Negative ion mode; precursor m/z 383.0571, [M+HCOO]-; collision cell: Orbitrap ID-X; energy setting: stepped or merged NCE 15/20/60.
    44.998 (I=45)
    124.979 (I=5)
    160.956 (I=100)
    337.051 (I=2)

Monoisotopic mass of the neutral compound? 338.0589. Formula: C16H16Cl2N2O2. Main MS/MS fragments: 160.956 C6H3Cl2O-. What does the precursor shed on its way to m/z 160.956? C11H14N2O3. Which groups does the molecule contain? amide, benzene ring, pyridine, aryl chloride. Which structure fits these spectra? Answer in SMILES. O=C(CCCOc1ccc(Cl)cc1Cl)NCc1ccncc1.
